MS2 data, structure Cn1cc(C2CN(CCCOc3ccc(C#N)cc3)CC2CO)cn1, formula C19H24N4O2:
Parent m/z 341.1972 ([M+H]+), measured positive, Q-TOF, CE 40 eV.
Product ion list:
83.0605 289 C4H7N2+
94.0653 153 C6H8N+
95.0604 483 C5H7N2+
108.0805 77 C7H10N+
109.0757 165 C6H9N2+
121.0764 316 C7H9N2+
132.0454 97 C8H6NO+
133.0759 115 C8H9N2+
135.0922 631 C8H11N2+
147.0918 149 C9H11N2+
153.1026 999 C8H13N2O+
164.1187 64 C9H14N3+
180.1134 101 C9H14N3O+
189.1026 85 C11H13N2O+
194.1290 385 C10H16N3O+
341.1976 228 C19H25N4O2+
CCS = 191.5
